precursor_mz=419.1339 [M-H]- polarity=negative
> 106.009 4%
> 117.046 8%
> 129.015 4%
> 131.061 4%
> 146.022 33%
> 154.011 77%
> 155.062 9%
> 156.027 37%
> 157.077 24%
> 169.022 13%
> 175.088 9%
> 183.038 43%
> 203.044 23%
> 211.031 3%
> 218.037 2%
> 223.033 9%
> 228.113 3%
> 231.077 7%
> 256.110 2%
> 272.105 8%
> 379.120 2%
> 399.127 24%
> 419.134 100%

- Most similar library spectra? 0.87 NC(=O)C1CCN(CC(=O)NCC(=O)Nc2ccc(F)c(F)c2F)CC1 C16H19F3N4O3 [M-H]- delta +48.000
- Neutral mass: 420.1409
- Candidate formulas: C20H19F3N4O3 (+0.6 ppm), C25H22ClFN2O (+1.7 ppm), C16H21N8O4P (-2.8 ppm), C25H25ClN2S (-3.6 ppm); 197 CHNOPSFCl formulas within 10 ppm
- Deduce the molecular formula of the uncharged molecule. C20H19F3N4O3
- Anyone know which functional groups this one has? amide; lactam; aniline nitrogen; benzene ring; aryl fluoride
- Structure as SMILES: O=C(CNc1ccccc1N1CCCC1=O)NCC(=O)Nc1ccc(F)c(F)c1F
- Instrument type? Bruker timsTOF Pro 2
- Energy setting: 20/40/60 eV combined
- CCS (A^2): 197.6
